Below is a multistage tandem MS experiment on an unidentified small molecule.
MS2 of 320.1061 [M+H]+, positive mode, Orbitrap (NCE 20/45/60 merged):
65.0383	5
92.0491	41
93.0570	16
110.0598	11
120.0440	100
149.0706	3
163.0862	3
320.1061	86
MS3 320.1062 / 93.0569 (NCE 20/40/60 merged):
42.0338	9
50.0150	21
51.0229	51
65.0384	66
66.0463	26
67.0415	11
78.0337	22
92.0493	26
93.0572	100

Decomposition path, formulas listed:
C15H18N3O3S+, minus C9H11N2O3S gives C6H7N+
1. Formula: C15H17N3O3S
2. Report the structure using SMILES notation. Cc1ccc(C(=O)NCCNS(=O)(=O)c2ccccc2)cn1
